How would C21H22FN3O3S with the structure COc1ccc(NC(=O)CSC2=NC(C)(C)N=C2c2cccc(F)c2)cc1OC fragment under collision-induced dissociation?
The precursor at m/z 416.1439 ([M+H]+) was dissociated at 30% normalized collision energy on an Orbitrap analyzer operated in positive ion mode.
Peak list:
above 30% of base peak: 263.065 [C13H12FN2OS+] | 5-30%: 189.082 [C11H10FN2+],190.090,194.043,203.098,235.070 [C12H12FN2S+],237.086 [C12H14FN2S+],268.100
